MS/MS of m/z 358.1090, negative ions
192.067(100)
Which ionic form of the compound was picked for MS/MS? [M-H]-
Calc. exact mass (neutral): 359.1169
Formula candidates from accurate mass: C13H19FN5O4P (+1.1 ppm), C19H18FNO5 (-1.7 ppm), C15H19F6NS (+5.7 ppm); 87 CHNOPSFCl formulas within 10 ppm
Chemical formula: C19H18FNO5
Annotate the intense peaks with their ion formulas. 192.067 C10H10NO3-
Structural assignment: O=C(NCC(C(=O)O)c1ccc(F)cc1)c1ccc2c(c1)OCCCO2
Instrument: Bruker timsTOF Pro 2
Collision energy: 20 eV
Collision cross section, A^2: 191.7
